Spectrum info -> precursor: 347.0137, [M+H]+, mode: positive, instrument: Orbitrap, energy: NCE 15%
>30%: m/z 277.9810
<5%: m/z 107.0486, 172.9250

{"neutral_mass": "346.0065", "formula": "C14H11BrN4O2", "smiles": "O=C(Nc1ccc(Cn2cncn2)cc1)c1ccc(Br)o1"}
